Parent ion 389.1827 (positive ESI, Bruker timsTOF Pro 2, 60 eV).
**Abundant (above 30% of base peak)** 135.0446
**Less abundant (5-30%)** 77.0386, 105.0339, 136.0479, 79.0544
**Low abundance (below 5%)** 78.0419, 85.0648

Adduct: [M+H]+
Formula: C19H24N4O5
Smiles: C1(C)CCOC1c1nn(CC(=O)NCc2ccc3c(c2)OCO3)c(=O)n1CC
